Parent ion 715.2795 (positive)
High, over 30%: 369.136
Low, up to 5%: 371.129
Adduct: [2M+Na]+
Formula: C17H22N4O2S
Instrument: Bruker timsTOF Pro 2
Collision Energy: 20 eV
Ccs: 252.1
